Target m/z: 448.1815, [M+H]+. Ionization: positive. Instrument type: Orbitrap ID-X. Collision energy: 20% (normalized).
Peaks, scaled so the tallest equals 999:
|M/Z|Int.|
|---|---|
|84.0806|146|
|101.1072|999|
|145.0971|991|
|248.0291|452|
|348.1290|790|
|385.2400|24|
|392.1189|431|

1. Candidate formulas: C21H26FN5O3S (+0.4 ppm), C21H23F6N3O (-0.7 ppm), C29H22FN3O (-1.0 ppm), C16H35ClN3O5PS (+4.2 ppm); 88 CHNOPSFCl formulas within 5 ppm
2. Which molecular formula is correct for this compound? C21H26FN5O3S
3. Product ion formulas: 392.1189 C17H19FN5O3S+; 348.1290 C16H19FN5OS+; 248.0291 C11H7FN3OS+; 145.0971 C6H13N2O2+; 101.1072 C5H13N2+
4. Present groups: tertiary amine, carbamate, benzene ring, piperidine, thiazole, aryl fluoride
5. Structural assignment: CC(C)(C)OC(=O)NC1CCN(C(c2cccc(F)c2)c2sc3ncnn3c2O)CC1
